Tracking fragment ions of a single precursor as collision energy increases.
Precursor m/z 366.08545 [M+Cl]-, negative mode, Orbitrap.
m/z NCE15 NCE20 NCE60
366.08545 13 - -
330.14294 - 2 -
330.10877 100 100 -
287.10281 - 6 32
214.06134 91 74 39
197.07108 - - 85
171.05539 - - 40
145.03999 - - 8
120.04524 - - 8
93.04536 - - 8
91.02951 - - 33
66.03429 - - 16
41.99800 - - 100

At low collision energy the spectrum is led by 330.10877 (C16H16N3O5-); at high energy, 41.99800 (CNO-) takes over.
Major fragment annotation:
330.10877 C16H16N3O5-; 287.10281 C15H15N2O4-; 214.06134 C11H8N3O2-; 91.02951 C5H3N2-; 41.99800 CNO-
Which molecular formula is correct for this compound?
C16H17N3O5
Annotation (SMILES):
C1(CO)OC(n2ccc(NC(=O)c3ccccc3)nc2=O)CC1O
Which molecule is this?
N4-Benzoyl-2'-deoxycytidine
